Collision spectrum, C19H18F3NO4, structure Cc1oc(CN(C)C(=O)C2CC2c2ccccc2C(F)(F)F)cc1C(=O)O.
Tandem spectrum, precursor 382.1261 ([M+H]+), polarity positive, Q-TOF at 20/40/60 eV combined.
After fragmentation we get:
above 30% of base peak: [121.029 [C7H5O2+] 139.040 193.047 213.053 [C11H8F3O+]]
5-30%: [144.058 165.052 [C10H7F2+] 195.042 [C11H6F3+] 244.095 [C12H13F3NO+] 256.095 [C13H13F3NO+]]
below 5%: [79.018 [C5H3O+] 145.045 [C10H6F+] 224.089]
Collision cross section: 183.4
